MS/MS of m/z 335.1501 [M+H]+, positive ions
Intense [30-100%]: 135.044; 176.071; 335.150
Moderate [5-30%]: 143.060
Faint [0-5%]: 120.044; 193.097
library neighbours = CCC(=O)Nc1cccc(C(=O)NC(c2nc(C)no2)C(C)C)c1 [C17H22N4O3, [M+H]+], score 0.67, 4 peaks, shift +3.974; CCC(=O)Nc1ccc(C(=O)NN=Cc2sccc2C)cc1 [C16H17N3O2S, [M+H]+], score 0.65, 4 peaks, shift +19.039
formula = C19H18N4O2
smiles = CCC(=O)Nc1ccc(C(=O)NN=Cc2c[nH]c3ccccc23)cc1
instrument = Orbitrap ID-X
collision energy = 20% (normalized)
